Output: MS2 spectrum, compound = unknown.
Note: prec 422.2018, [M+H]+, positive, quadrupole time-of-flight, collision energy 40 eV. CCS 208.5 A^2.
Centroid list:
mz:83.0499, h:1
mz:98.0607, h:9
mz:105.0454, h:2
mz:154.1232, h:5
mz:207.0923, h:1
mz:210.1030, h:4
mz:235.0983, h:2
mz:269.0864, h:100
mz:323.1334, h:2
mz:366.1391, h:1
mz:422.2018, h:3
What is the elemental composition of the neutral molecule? C23H27N5OS
Anyone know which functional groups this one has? amide; thioether; benzene ring; pyridine; pyrrolidine
Propose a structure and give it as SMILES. Cc1ccccc1-n1c(SC(C(=O)N2CCCC2)C(C)C)nnc1-c1ccncc1
